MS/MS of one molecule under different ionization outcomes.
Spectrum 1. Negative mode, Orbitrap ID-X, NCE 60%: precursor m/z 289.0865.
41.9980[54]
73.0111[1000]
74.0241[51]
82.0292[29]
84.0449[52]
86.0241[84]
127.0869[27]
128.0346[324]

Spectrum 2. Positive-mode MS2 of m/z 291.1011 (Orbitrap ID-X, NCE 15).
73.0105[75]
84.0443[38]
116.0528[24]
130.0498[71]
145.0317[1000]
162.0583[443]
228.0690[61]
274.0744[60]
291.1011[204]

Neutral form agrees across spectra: 290.0938 from 289.0865 as [M-H]-; 290.0938 from 291.1011 as [M+H]+.
{"formula": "C11H18N2O5S", "fragments": "from the [M+H]+ precursor, 228.0690 C10H14NO3S+; 162.0583 C6H12NO2S+; 145.0317 C6H9O2S+; 130.0498 C5H8NO3+; 73.0105 C3H5S+", "class": "Organic acids and derivatives / Carboxylic acids and derivatives", "smiles": "C=CCSCC(NC(=O)CCC(N)C(=O)O)C(=O)O", "name": "gamma-Glutamyl-S-allylcysteine", "main_family": "Amaryllidaceae"}
